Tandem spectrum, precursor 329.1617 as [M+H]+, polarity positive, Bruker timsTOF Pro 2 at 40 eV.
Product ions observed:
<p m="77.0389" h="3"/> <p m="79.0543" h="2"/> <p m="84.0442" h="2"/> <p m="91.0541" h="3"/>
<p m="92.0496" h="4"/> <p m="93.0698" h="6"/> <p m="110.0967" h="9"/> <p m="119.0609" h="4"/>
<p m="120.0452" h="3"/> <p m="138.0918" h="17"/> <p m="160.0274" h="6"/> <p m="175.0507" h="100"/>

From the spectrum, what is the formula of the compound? C17H20N4O3
Structural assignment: COc1cccc2c(C(=O)NC3CCC(=O)NC3C3CC3)n[nH]c12
Identify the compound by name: N-[(2S,3R)-2-cyclopropyl-6-oxopiperidin-3-yl]-7-methoxy-1H-indazole-3-carboxamide
